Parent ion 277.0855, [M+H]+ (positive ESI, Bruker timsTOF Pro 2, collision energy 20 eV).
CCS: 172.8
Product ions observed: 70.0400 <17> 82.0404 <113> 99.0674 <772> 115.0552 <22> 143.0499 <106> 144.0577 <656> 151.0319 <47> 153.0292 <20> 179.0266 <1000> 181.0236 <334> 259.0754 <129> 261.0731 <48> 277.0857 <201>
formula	C13H13ClN4O
smiles	O=C(NCc1nnc[nH]1)C1CC1c1ccc(Cl)cc1
